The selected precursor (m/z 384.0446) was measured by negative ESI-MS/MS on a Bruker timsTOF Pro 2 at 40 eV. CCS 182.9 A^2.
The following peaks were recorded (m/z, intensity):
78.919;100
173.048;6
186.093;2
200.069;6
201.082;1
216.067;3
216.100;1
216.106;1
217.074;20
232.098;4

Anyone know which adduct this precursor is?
[M-H]-
Report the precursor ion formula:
C16H19BrNO5-
For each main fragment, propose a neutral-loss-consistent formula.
232.098 C13H14NO3-, 217.074 C12H11NO3-, 78.919 Br-
Fragment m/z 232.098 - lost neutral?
C3H5BrO2
What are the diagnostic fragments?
78.919 = bromide
Which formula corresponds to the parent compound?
C16H20BrNO5
What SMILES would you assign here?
CCOc1c(Br)cc(C(=O)N2CCCCC2C(=O)O)cc1OC
